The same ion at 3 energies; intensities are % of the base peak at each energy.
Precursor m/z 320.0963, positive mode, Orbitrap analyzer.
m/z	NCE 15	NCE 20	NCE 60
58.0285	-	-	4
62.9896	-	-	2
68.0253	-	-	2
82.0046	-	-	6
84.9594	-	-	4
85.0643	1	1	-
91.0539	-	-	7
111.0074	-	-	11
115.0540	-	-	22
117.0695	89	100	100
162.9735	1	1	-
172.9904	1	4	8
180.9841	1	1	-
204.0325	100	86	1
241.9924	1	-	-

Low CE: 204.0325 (C7H10NO4S+) most intense. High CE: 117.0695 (C9H9+) most intense.
1. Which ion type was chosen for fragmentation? [M+H]+
2. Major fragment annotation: 204.0325 C7H10NO4S+; 117.0695 C9H9+; 115.0540 C9H7+
3. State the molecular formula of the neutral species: C16H17NO4S
4. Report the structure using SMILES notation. CN(C(=O)c1ccc(S(C)(=O)=O)o1)C1CCc2ccccc21
